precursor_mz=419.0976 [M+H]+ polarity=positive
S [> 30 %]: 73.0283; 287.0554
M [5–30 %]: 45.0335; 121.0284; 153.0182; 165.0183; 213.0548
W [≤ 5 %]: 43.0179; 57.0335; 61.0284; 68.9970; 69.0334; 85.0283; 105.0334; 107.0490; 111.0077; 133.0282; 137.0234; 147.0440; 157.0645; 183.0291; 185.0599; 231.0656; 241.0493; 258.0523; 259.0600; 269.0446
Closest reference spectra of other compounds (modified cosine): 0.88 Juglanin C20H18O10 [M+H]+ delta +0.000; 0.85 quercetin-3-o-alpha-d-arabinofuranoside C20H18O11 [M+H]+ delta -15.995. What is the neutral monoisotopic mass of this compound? 418.0900. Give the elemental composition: C20H18O10. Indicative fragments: 153.0182 = flavonoid A-ring RDA ion (1,3A+). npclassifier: Shikimates and Phenylpropanoids > Flavonoids > Flavonols. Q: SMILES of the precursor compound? O=c1c(OC2OCC(O)C(O)C2O)c(-c2ccc(O)cc2)oc2cc(O)cc(O)c12. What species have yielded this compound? Rosa gallica, Rosa chinensis. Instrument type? Orbitrap ID-X. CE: NCE 60.
